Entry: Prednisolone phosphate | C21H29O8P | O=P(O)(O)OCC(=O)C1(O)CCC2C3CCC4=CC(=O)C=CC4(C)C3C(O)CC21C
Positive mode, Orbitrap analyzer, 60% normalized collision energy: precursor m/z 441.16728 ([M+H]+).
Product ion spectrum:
m/z	int
91.05400	157
98.98386	169
105.06973	175
119.08535	177
121.06460	494
147.08038	1000
171.08067	390
173.09604	169
